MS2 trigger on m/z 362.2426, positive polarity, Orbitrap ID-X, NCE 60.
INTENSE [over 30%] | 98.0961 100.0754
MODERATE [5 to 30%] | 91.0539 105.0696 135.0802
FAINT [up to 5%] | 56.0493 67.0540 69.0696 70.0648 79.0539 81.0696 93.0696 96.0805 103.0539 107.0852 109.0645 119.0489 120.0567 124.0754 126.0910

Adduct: [M+H]+
Neutral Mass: 361.2365
Candidate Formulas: C15H31F4N3O2 (+0.2 ppm), C20H34ClF2N (+1.5 ppm), C10H29F2N9O3 (-2.3 ppm), C20H31N3O3 (-3.4 ppm), C16H27N9O (+4.1 ppm); 10 CHNOPSFCl formulas within 5 ppm
Formula: C20H31N3O3
Smiles: COCc1ccc(CNC(=O)N2CCC(CN3CCOCC3)CC2)cc1
